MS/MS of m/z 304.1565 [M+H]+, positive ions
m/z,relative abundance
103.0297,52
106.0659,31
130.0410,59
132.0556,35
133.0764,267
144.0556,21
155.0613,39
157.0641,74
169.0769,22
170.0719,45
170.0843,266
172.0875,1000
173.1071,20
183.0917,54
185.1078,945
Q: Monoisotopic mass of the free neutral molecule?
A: 303.1484
Q: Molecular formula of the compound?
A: C18H17N5
Q: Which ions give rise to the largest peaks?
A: 185.1078 C12H13N2+, 172.0875 C10H10N3+, 170.0843 C11H10N2+, 157.0641 C9H7N3+, 133.0764 C8H9N2+
Q: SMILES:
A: Cc1ccc2[nH]c(C3CCCN3c3ccc(C#N)cn3)nc2c1
Q: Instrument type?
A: Bruker timsTOF Pro 2
Q: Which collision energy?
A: 40 eV
Q: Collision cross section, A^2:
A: 177.7
